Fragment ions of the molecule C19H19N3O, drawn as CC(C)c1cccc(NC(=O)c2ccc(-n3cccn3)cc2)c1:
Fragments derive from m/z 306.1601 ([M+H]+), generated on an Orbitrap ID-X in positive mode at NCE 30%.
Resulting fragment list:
  (145.0760;0.10)
  (171.0554;1.00)
  (264.1134;0.55)
  (306.1603;0.36)
